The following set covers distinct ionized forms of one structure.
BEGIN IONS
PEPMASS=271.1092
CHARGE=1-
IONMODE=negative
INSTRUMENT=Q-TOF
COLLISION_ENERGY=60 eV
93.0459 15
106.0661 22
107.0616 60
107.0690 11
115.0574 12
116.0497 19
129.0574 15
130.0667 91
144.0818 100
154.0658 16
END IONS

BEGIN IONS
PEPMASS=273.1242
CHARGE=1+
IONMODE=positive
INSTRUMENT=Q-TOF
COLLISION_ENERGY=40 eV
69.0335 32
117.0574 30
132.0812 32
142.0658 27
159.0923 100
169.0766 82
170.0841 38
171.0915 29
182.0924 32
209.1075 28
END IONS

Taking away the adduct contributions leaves 272.1165 from 271.1092 as [M-H]-, 272.1169 from 273.1242 as [M+H]+.
1. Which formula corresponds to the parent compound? C15H16N2O3
2. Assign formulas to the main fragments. from the [M-H]- precursor, 107.0616 C6H7N2-; 93.0459 C5H5N2-
3. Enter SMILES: Cc1ccccc1-n1nccc1C1OCCC1C(=O)O
